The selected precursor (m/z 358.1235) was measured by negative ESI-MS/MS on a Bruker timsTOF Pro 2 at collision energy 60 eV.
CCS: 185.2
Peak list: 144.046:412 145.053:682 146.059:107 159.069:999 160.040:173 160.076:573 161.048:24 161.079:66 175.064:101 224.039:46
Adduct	[M-H]-
Formula	C18H21N3O3S
Smiles	S(=O)(=O)(Nc1ccccc1N(C)C)c1ccc2c(c1)C(C)(C)C(=O)N2
